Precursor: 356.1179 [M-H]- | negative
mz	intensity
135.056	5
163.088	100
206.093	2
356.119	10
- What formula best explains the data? C19H20ClN3O2
- Which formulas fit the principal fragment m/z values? 163.088 C9H11N2O-, 135.056 C7H7N2O-
- Going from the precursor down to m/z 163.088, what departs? C10H8ClNO
- Structure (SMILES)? O=C(NC1CCc2c(Cl)cccc21)c1c[nH]c(C(=O)N2CCCC2)c1
- Which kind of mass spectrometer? Bruker timsTOF Pro 2
- CE: 40 eV
- Collision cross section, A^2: 198.9
